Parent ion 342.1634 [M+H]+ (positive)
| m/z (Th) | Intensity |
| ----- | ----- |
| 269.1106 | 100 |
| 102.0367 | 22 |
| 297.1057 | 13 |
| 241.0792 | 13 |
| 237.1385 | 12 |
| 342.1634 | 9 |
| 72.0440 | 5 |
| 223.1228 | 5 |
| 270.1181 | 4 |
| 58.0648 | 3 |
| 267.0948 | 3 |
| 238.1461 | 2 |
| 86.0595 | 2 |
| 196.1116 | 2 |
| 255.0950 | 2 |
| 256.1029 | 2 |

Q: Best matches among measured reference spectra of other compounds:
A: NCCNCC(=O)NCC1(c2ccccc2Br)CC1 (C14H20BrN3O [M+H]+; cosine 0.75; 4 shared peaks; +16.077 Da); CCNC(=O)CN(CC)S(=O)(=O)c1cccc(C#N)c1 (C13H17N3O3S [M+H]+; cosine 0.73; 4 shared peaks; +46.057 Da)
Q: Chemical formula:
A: C19H23N3OS
Q: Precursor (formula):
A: C19H24N3OS+
Q: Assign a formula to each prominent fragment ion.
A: 297.1057 C17H17N2OS+, 269.1106 C16H17N2S+, 102.0367 C4H8NS+
Q: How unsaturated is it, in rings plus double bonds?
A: 10
Q: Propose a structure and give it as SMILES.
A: Cc1cccc(-c2nc3c(c(SCC(=O)N(C)C)n2)CCCC3)c1
Q: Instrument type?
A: Orbitrap ID-X
Q: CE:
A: 45% (normalized)
